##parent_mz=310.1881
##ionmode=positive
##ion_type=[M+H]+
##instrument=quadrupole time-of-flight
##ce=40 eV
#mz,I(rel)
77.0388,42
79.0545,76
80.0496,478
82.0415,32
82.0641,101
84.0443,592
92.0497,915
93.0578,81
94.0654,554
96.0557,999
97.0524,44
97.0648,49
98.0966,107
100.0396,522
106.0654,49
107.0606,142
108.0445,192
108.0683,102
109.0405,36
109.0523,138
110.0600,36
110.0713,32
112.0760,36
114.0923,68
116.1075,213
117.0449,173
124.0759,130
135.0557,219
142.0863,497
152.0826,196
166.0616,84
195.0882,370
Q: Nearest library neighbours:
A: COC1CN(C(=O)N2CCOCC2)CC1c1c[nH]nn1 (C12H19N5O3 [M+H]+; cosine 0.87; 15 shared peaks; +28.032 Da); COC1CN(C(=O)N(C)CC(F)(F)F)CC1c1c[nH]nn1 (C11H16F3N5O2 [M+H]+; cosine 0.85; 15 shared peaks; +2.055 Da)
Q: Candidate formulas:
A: C14H23N5O3 (+2.4 ppm), C12H25F2N5S (+3.1 ppm), C14H26ClF2N3 (+8.1 ppm), C11H27N5O3S (-8.5 ppm), C9H21F2N9O (-9.3 ppm); 13 CHNOPSFCl formulas within 10 ppm
Q: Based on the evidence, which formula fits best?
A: C14H23N5O3
Q: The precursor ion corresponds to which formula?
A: C14H24N5O3+
Q: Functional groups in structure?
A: methoxy; urea; morpholine; pyrrolidine
Q: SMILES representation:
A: COC1CN(C(=O)N2CC(C)OC(C)C2)CC1c1c[nH]nn1
